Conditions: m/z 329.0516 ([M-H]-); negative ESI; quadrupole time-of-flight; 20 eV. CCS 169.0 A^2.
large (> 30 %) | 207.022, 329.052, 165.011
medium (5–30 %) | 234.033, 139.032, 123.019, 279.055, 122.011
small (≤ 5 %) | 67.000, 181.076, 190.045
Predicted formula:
C14H13ClF2N2O3
Structure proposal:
Cc1cccc(CC(=O)Nc2c(OC(F)F)noc2C)c1Cl
